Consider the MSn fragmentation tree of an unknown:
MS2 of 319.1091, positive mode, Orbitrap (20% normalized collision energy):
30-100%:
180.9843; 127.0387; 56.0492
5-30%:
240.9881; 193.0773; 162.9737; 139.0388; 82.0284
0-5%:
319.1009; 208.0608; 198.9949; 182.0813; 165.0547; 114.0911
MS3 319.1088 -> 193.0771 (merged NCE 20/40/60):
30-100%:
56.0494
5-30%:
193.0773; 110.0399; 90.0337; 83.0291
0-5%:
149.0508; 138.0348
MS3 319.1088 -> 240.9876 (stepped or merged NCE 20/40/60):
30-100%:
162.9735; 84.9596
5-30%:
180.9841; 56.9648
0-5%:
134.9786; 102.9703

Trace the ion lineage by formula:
C16H16FN2O4+ -(C6H6O3)-> C10H10FN2O+
adduct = [M+H]+
formula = C16H15FN2O4
smiles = Cc1cc(OC2CN(C(=O)Nc3ccccc3F)C2)cc(=O)o1
